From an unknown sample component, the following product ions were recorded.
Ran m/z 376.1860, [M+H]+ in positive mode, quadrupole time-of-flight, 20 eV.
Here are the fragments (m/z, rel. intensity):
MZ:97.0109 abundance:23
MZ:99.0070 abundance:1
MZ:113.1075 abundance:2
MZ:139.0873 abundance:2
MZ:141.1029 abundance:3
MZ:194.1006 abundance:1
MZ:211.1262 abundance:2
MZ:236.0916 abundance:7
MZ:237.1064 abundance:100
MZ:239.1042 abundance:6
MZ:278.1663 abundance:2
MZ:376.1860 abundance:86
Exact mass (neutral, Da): 375.1781
Formula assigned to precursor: C20H27FN3OS+
What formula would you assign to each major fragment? 237.1064 C12H17N2OS+; 97.0109 C5H5S+
Suggest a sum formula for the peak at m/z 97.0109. C5H5S+
Single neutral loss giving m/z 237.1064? C8H10FN
What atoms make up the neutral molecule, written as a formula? C20H26FN3OS
Anyone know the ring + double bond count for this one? 9
Contained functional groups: tertiary amine, urea, benzene ring, piperidine, thiophene, aryl fluoride
Structural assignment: O=C(NCCc1ccccc1F)NCC1CCN(Cc2cccs2)CC1
